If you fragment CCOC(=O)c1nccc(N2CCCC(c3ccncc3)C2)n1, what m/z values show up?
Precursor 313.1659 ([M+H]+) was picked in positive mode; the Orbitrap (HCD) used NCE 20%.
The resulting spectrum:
strong (>30%): 313.166
medium (5-30%): 241.145 239.129
weak (<5%): 120.081 146.096 257.140
